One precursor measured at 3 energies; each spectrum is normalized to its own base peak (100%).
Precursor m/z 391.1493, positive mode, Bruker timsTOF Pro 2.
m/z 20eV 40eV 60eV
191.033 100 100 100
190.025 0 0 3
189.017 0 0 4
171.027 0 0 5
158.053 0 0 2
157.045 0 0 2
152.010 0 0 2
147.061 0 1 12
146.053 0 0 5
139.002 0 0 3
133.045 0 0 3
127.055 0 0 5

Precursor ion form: [M+H]+. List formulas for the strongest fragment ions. 191.033 C11H8FS+. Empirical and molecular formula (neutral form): C20H23FN2O3S. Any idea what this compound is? 3-(4-{[5-(3-fluorophenyl)thiophen-2-yl]methyl}piperazin-1-yl)-2,2-dimethyl-3-oxopropanoic acid. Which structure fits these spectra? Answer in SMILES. OC(=O)C(C)(C)C(=O)N1CCN(Cc2ccc(-c3cccc(F)c3)s2)CC1.
